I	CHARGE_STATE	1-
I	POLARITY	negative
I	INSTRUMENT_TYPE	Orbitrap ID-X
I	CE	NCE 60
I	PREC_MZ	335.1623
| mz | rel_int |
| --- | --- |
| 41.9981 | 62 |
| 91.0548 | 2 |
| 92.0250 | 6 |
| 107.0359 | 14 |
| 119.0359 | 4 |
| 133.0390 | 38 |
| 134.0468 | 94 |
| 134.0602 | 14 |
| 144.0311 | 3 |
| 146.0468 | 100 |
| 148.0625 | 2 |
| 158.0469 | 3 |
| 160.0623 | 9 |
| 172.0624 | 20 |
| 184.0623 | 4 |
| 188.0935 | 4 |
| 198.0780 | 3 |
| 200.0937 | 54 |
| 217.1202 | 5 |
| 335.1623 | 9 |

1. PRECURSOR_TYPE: [M-H]-
2. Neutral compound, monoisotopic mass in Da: 336.1699
3. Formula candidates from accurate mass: C10H21F5N6O (-0.4 ppm), C18H20N6O (-0.8 ppm), C10H24N8O3S (+1.1 ppm), C17H30ClFOS (+1.7 ppm); 20 CHNOPSFCl formulas within 5 ppm
4. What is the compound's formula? C18H20N6O
5. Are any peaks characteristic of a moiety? 134.0468 = deprotonated adenine; 41.9981 = cyanate
6. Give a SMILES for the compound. Cc1ccccc1C(=O)NC1CCN(c2ncnc3nc[nH]c23)CC1
